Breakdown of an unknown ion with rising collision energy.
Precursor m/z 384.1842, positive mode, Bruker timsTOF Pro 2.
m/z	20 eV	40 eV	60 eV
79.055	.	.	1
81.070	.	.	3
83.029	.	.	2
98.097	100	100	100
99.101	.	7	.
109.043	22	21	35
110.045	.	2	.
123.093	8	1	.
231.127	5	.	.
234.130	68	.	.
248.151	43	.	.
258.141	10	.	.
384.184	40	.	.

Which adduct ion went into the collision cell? [M+H]+. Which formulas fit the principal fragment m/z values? 234.130 C14H17FNO+, 109.043 C7H6F+, 98.097 C6H12N+. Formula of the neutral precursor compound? C20H22FN5O2. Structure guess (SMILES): Cn1cc(-c2nc(C3CCCCCN3C(=O)Cc3cccc(F)c3)no2)cn1.
